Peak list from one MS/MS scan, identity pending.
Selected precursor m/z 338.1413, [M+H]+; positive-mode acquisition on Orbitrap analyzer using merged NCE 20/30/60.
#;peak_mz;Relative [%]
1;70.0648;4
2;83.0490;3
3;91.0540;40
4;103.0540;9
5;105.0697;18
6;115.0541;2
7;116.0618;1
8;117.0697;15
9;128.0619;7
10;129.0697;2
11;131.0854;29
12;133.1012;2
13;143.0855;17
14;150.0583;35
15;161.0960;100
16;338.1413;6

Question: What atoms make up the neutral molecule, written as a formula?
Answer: C17H23NO4S
Question: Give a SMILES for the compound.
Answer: CS(=O)(=O)C1CCN(C(=O)C2(c3ccccc3)CCOCC2)C1
